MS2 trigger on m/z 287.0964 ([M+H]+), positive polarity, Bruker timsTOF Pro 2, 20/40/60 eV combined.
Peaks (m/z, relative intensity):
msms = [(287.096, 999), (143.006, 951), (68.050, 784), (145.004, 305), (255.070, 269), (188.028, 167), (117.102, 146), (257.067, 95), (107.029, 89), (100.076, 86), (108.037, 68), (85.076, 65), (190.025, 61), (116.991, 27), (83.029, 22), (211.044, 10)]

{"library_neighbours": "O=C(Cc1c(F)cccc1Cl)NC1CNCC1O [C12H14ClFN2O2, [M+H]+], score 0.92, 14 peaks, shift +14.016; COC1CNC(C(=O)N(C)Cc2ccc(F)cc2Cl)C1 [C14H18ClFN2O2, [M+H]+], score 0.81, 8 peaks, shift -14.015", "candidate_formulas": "C6H16ClFN8S (0.0 ppm), C13H16ClFN2O2 (+2.4 ppm), C10H14N4O6 (-7.7 ppm), C16H12F2N2O (-9.2 ppm); 38 CHNOPSFCl formulas within 10 ppm", "formula": "C13H16ClFN2O2", "smiles": "COC1CNCC1NC(=O)Cc1ccc(F)cc1Cl"}
